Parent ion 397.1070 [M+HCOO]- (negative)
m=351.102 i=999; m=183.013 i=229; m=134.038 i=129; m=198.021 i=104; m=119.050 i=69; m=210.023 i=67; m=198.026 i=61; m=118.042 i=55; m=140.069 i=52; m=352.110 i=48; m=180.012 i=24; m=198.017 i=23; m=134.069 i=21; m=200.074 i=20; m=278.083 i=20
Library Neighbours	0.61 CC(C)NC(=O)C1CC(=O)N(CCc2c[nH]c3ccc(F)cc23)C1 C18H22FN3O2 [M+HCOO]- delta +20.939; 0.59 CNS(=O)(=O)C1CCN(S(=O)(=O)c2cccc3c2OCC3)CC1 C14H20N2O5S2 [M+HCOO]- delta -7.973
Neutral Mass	352.1093
Candidate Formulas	C16H20N2O5S (-1.4 ppm), C11H23F3N2O3S2 (-4.0 ppm), C15H23F2O3PS (+4.1 ppm); 99 CHNOPSFCl formulas within 10 ppm
Formula	C16H20N2O5S
Fragments	351.102 C16H19N2O5S-, 210.023 C9H8NO3S-, 198.021 C8H8NO3S-, 183.013 C8H7O3S-, 140.069 C7H10NO2-, 134.038 C8H6O2-, 119.050 C8H7O-, 118.042 C8H6O-
Neutral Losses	CH2O2 (formic acid from the adduct) to 351.102
Groups	amide, sulfonamide, benzene ring, pyrrolidine
Smiles	NC(=O)C12CCOCC1CN(S(=O)(=O)c1cccc3c1OCC3)C2
Name	(3aR,7aR)-2-(2,3-dihydro-1-benzofuran-7-sulfonyl)-octahydropyrano[3,4-c]pyrrole-7a-carboxamide
Instrument	Bruker timsTOF Pro 2
Collision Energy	40 eV
Ccs	181.9
